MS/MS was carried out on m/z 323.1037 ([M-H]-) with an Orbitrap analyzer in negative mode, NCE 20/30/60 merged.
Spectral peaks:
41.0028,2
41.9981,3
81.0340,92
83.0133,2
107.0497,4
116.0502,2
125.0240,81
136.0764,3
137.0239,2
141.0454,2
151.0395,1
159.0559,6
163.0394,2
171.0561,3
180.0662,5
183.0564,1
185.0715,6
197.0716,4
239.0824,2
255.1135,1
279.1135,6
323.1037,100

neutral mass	324.1110
precursor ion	C18H15N2O4-
fragments	279.1135 C17H15N2O2-; 125.0240 C6H5O3-; 81.0340 C5H5O-
diagnostic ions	41.9981 = cyanate
formula	C18H16N2O4
rdbe	12
groups	amide; benzene ring; indole
smiles	Cc1cc(OC2CN(C(=O)c3ccc4[nH]ccc4c3)C2)cc(=O)o1
